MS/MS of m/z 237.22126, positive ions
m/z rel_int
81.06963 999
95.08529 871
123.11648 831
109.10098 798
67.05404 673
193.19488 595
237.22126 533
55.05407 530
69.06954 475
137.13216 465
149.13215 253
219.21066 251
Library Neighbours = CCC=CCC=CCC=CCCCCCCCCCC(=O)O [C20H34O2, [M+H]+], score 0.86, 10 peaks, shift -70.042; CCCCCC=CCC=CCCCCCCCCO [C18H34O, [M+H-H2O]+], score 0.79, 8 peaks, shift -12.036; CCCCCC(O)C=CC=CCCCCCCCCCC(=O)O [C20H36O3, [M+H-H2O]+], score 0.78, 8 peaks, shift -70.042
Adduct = [M+H-H2O]+
Formula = C16H30O2
Precursor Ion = C16H29O+
Smiles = CC1(C)CCCC2(C)C1CCC(C)(O)C2CCO
Name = Ambroxdiol
Instrument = Orbitrap ID-X, MSn scans merged into one pseudo-MS2
Collision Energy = merged NCE 20/30/40/60
